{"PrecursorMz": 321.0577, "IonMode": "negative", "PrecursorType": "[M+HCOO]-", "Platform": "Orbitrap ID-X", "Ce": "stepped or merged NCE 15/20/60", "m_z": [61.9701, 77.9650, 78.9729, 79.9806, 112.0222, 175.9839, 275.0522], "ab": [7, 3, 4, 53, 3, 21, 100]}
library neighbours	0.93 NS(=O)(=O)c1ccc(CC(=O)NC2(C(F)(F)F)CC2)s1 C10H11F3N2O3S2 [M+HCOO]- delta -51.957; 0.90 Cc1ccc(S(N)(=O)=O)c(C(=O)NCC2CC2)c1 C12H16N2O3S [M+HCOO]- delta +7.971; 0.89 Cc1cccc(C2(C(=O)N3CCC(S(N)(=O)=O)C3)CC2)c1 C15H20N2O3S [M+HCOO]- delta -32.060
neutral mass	276.0602
candidate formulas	C9H18ClFO4S (-1.2 ppm), C6H12F3N4O3P (-1.5 ppm), C10H16N2O3S2 (-2.7 ppm), C8H16ClF2N2O2P (-4.0 ppm); 24 CHNOPSFCl formulas within 5 ppm
formula	C10H16N2O3S2
precursor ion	C11H17N2O5S2-
groups	amide; sulfonamide; thiophene
smiles	C(C)C(C)NC(=O)c1cc(S(N)(=O)=O)c(C)s1
